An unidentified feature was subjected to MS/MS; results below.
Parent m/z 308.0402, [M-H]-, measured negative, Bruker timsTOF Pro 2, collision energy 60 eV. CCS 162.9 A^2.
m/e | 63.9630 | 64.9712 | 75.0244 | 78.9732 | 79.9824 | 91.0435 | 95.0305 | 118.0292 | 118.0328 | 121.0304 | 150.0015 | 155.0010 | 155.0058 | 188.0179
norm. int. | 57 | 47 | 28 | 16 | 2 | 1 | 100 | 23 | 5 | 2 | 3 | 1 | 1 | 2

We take [M-H]-, so the intact neutral weighs 308.0402 + 1.0073 = 309.0475 Da.
With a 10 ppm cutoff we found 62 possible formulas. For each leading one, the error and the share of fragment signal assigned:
C14H12FNO4S +1.2 ppm, 100%
C9H13ClFN5O2S +4.0 ppm, 100%
C8H13FN5O3PS +4.5 ppm, 100%
Tie-break: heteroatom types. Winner C14H12FNO4S (+1.2 ppm, RDBE 9); runner-up C9H13ClFN5O2S needs more element kinds.
Product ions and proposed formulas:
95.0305 C6H4F-, loss of C8H7NO4S
78.9732 HNO2S-, loss of C14H10FO2
75.0244 C6H3-, loss of C8H8FNO4S
64.9712 HO2S-, loss of C14H10FNO2
63.9630 O2S-, loss of C14H11FNO2
What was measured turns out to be c1cccc(F)c1CNS(=O)(=O)c1cccc(C(=O)O)c1, i.e. C14H12FNO4S.
